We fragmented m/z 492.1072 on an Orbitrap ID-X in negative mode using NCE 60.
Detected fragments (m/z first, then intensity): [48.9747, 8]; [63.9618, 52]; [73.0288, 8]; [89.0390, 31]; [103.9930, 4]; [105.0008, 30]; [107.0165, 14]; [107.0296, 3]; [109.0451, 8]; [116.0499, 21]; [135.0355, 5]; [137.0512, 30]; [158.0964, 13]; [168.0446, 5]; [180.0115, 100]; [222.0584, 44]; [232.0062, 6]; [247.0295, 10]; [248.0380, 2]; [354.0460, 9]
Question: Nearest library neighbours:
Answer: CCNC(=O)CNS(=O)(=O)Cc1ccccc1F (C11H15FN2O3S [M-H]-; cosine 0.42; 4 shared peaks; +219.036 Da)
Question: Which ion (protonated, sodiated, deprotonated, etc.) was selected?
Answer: [M-H]-
Question: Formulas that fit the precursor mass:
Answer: C22H24FN3O5S2 (+0.7 ppm), C16H22Cl2FN9O4 (-2.2 ppm), C17H30F2NO7PS2 (-5.0 ppm); 204 CHNOPSFCl formulas within 5 ppm
Question: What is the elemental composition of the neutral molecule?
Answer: C22H24FN3O5S2
Question: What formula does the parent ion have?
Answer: C22H23FN3O5S2-
Question: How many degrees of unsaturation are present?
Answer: 12
Question: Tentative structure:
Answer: CCCS(=O)(=O)c1c(S(=O)(=O)CCC)c2ccccn2c1C(=O)NN=Cc1cccc(F)c1
Question: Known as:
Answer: N'-(3-fluorobenzylidene)-1,2-bis(propylsulfonyl)-3-indolizinecarbohydrazide
